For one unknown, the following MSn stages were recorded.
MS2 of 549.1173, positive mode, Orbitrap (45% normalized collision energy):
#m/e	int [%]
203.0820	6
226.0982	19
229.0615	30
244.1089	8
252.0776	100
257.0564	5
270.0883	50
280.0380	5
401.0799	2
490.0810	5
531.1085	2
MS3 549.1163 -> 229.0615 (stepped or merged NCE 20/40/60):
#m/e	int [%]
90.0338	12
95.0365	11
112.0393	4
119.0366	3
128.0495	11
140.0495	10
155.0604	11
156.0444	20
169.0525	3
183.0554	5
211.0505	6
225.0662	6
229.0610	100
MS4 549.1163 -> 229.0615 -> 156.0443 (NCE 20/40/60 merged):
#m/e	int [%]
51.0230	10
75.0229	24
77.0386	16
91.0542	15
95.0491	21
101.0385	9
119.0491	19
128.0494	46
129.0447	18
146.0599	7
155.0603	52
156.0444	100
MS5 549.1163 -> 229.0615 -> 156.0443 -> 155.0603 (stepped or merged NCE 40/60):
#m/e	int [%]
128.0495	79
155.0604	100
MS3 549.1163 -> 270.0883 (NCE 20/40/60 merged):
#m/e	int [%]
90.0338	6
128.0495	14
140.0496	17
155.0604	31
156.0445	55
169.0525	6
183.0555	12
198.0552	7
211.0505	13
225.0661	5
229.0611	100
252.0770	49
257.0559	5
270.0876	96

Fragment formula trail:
C23H17F8N4O3+ -(C9H5F8N)-> C14H12N3O3+
Q: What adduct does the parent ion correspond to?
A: [M+H]+
Q: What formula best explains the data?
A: C23H16F8N4O3
Q: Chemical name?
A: APS6-45
Q: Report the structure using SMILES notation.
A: CNC(=O)c1cc(Oc2ccc(NC(=O)Nc3cc(C(F)(C(F)(F)F)C(F)(F)F)ccc3F)cc2)ccn1
